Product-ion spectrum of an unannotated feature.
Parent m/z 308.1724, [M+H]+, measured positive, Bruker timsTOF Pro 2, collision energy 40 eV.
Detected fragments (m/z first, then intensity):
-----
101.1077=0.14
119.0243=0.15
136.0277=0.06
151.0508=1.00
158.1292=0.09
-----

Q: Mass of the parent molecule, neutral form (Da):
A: 307.1644
Q: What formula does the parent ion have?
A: C14H22N5O3+
Q: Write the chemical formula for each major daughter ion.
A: 158.1292 C7H16N3O+, 151.0508 C7H7N2O2+, 119.0243 C6H3N2O+, 101.1077 C5H13N2+
Q: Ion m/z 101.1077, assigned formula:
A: C5H13N2+
Q: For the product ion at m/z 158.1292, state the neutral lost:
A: C7H6N2O2
Q: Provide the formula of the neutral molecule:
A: C14H21N5O3
Q: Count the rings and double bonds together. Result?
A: 7
Q: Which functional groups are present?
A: amide, methoxy, tertiary amine, urea, pyridine, piperazine
Q: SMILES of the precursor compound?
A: COc1cc(NC(=O)NCC(=O)N2CCN(C)CC2)ccn1
